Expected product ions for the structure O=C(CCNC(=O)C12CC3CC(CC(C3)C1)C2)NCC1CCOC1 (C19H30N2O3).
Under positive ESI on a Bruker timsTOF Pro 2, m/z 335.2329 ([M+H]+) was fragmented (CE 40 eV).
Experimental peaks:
strong (>30%): 135.1174 [C10H15+]
medium (5-30%): 156.1026 [C8H14NO2+] 234.1496 [C14H20NO2+]
weak (<5%): 163.1120 [C11H15O+]
CCS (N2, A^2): 190.3
